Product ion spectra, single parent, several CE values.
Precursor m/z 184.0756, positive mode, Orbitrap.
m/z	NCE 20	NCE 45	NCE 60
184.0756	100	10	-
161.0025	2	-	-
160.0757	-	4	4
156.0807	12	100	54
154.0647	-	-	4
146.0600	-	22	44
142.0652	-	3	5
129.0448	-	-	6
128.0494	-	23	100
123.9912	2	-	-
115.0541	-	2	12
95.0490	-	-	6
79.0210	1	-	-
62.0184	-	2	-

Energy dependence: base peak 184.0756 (C12H10NO+) at low CE -> 128.0494 (C9H6N+) at high CE.
1. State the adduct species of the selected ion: [M+H-H2O]+
2. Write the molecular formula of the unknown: C12H11NO2
3. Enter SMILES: O=C(O)CCc1ccc2ccccc2n1
4. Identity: 2-quinolinepropanoic acid
